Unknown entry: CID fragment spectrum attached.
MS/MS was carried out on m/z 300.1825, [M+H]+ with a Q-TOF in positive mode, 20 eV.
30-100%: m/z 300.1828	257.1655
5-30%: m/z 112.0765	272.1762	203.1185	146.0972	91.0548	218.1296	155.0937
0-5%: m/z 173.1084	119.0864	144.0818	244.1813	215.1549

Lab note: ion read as [M+H]+, so M = 300.1825 - 1.0073 = 299.1752 Da.
The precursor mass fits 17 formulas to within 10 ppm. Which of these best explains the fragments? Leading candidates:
C13H22FN5O2 -1.8 ppm, 79%
C16H21N5O +2.0 ppm, 100%
C14H26N3O2P -3.5 ppm, 65%
C9H26N5O4P +10.0 ppm, 69%
C16H21N5O was retained as the molecular formula: +2.0 ppm, RDBE 9, best fragment agreement.
Product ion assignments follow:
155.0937 C6H11N4O+, loss of C10H11N
119.0864 C9H11+, loss of C7H11N5O
112.0765 C6H10NO+, loss of C10H12N4
91.0548 C7H7+, loss of C9H15N5O; benzyl/tropylium
Possible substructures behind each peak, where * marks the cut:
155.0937 *CCCc1nnnn1CC(*)=O
119.0864 *CCCc1ccccc1
112.0765 *CC(=O)NCC1CC1
91.0548 *Cc1ccccc1
Candidate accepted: O=C(Cn1nnnc1CCCc1ccccc1)NCC1CC1, C16H21N5O.
